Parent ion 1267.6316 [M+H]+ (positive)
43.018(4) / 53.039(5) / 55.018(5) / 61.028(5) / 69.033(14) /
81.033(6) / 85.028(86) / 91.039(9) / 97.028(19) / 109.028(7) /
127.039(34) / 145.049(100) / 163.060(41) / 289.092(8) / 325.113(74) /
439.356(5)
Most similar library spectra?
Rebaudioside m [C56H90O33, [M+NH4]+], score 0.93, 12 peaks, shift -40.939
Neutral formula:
C60H98O28
NP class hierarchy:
Terpenoids > Triterpenoids > Oleanane triterpenoids
List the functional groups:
ester, alcohol, glycoside
SMILES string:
C1C=C2C3CC(C)(C)CCC3(C(=O)OC3OC(CO)C(O)C(O)C3O)CCC2(C)C2(C)CCC3C(C)(C)C(OC4OC(CO)C(O)C(OC5OC(CO)C(O)C(OC6OC(CO)C(O)C(O)C6O)C5O)C4OC4OC(CO)C(O)C(O)C4O)CCC3(C)C12
Name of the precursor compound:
Congmunoside X
In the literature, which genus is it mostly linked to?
Aralia
Which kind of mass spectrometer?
Orbitrap ID-X, MSn scans merged into one pseudo-MS2
Collision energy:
NCE 20/30/40/60 merged
